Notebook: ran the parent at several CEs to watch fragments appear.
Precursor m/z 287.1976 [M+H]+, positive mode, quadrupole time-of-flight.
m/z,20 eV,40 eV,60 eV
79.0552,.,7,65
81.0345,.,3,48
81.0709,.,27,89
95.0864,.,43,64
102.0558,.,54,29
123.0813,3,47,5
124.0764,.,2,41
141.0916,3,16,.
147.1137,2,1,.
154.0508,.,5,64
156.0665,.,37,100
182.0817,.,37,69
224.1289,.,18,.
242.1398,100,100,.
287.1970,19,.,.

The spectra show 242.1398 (C12H20NO4+) as the strongest signal at low energy, with 156.0665 (C7H10NO3+) taking its place at high energy.
Major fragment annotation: 242.1398 C12H20NO4+; 224.1289 C12H18NO3+; 182.0817 C9H12NO3+; 156.0665 C7H10NO3+; 154.0508 C7H8NO3+; 141.0916 C8H13O2+; 124.0764 C7H10NO+; 123.0813 C8H11O+. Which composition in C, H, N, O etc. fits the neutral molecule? C14H26N2O4. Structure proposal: CC1CCC(CCC(=O)N(CCN(C)C)CC(=O)O)O1.
